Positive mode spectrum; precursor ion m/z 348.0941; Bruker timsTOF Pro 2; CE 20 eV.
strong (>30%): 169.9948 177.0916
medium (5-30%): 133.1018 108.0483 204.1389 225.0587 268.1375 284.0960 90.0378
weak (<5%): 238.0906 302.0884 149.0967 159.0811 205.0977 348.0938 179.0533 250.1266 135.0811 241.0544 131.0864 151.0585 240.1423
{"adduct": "[M+H]+", "formula": "C14H21NO5S2", "groups": "carboxylic acid; sulfonamide; benzene ring", "smiles": "Cc1cc(C)c(S(=O)(=O)NCCS(C)=O)c(C)c1CC(=O)O"}
